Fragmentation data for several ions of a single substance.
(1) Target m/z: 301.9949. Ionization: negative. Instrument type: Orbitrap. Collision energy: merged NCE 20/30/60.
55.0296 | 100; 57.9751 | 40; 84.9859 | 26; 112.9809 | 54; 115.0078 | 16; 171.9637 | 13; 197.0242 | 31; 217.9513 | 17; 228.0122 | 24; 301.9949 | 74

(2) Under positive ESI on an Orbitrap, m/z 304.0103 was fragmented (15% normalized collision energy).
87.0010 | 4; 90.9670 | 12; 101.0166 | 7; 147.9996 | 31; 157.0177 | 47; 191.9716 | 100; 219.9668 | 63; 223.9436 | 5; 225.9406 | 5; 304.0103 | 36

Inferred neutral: 303.0022 from 301.9949 as [M-H]-; 303.0030 from 304.0103 as [M+H]+
Question: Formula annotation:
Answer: C7H9N7OS3
Question: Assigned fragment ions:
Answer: from the [M-H]- precursor, 228.0122 C5H6N7S2-, 217.9513 C5H4N3OS3-, 112.9809 C3HN2OS-, 84.9859 C2HN2S-, 57.9751 CNS-
Question: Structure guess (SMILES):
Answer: N(C(=O)CSc1nnnn1C)c1nnc(SC)s1
